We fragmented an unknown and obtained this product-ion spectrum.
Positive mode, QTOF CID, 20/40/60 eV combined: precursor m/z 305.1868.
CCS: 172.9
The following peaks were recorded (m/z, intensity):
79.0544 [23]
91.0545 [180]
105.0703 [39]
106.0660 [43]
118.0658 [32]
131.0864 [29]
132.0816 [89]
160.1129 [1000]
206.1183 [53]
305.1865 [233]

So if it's [M+H]+, the molecule itself is 305.1868 - 1.0073 = 304.1795 Da.
For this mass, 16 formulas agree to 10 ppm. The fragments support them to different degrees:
C10H24N8OS +0.5 ppm, 23%
C17H24N2O3 +2.7 ppm, 100%
C15H21FN6 -5.4 ppm, 96%
C10H21FN8O2 +7.8 ppm, 90%
Second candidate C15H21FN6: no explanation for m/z 206.1183. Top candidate C17H24N2O3: C12H16NO2+.
Best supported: C17H24N2O3, mass error +2.7 ppm, RDBE 7.
Fragments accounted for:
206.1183 C12H16NO2+, loss of C5H9NO
160.1129 C11H14N+, loss of C6H11NO3
132.0816 C9H10N+, loss of C8H15NO3
118.0658 C8H8N+, loss of C9H17NO3
106.0660 C7H8N+, loss of C10H17NO3
91.0545 C7H7+, loss of C10H18N2O3; benzyl/tropylium
Substructure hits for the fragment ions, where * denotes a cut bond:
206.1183 *C(=O)CC(C)NC(=O)C(*)c1ccccc1
160.1129 *C(c1ccccc1)N1CCCC1
91.0545 *C(*)c1ccccc1
Structure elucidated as COC(=O)CC(C)NC(=O)C(c1ccccc1)N1CCCC1; its formula is C17H24N2O3.
